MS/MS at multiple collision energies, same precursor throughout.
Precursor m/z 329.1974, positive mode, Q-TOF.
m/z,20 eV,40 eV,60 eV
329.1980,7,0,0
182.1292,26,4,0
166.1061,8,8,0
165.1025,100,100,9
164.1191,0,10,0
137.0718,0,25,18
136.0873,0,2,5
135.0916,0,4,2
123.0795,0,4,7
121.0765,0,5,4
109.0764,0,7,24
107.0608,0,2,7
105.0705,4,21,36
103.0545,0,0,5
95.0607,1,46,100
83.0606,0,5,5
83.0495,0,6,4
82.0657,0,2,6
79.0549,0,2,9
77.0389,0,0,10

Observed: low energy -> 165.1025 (C9H13N2O+) base peak; high energy -> 95.0607 (C5H7N2+) base peak.
ADDUCT	[M+H]+
FRAGMENTS	182.1292 C9H16N3O+; 165.1025 C9H13N2O+; 164.1191 C9H14N3+; 137.0718 C7H9N2O+; 109.0764 C6H9N2+; 105.0705 C8H9+; 95.0607 C5H7N2+
FORMULA	C18H24N4O2
SMILES	Cc1ccccc1CNC(=O)NC1CCCOC1c1cnn(C)c1
